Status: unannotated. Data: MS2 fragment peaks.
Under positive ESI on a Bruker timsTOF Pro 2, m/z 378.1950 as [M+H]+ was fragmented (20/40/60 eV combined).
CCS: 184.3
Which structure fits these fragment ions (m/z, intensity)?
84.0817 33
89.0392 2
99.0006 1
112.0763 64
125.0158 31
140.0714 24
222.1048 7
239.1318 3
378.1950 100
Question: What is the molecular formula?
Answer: C20H28ClN3O2
Question: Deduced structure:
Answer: O=C(CN1CCCCC1=O)NCC1CCN(Cc2ccccc2Cl)CC1
